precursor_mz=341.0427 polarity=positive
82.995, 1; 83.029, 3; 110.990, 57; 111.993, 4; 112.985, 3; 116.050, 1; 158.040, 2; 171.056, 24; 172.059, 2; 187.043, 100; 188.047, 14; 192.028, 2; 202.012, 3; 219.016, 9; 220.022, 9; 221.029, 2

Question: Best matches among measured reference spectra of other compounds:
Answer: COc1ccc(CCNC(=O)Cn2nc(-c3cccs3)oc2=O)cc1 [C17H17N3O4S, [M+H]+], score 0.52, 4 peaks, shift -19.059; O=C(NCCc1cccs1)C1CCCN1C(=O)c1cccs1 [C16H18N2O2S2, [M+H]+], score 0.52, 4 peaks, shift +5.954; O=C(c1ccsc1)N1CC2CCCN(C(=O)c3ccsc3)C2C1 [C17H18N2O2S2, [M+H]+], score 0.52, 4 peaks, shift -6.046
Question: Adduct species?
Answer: [M+H]+
Question: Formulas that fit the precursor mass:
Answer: C14H13FN2O3S2 (+0.8 ppm), C9H20Cl2FN2O2PS (+3.0 ppm), C14H8N6O3S (-7.2 ppm), C10H9FN8OS2 (+8.7 ppm); 136 CHNOPSFCl formulas within 10 ppm
Question: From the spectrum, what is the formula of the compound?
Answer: C14H13FN2O3S2
Question: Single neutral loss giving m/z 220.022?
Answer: C3H7NO2S
Question: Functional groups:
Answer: amide, sulfonamide, benzene ring, thiophene, aryl fluoride
Question: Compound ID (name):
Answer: N-[3-(cyclopropylsulfamoyl)-4-fluorophenyl]thiophene-3-carboxamide
Question: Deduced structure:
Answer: O=C(Nc1ccc(F)c(S(=O)(=O)NC2CC2)c1)c1ccsc1
Question: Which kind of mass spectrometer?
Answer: Bruker timsTOF Pro 2
Question: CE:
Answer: 40 eV
Question: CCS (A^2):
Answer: 180.9
